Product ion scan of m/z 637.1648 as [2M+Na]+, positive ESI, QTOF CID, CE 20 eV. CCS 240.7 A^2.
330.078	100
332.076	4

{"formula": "C15H17NO4S"}
